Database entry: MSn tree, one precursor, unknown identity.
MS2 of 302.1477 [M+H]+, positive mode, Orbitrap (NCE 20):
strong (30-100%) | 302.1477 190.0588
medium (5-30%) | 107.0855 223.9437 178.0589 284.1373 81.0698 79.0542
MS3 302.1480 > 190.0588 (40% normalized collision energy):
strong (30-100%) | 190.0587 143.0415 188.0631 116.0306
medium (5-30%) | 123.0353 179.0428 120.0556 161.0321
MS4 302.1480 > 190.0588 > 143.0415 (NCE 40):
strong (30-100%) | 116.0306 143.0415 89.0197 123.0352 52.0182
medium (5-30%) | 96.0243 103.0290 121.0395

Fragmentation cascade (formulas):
C14H19F3N3O+ -(C7H12O)-> C7H7F3N3+ -(CH2FN)-> C6H5F2N2+
1. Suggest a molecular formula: C14H18F3N3O
2. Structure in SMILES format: Cc1cc(C(F)(F)F)nc(N2CCCC23CCOCC3)n1
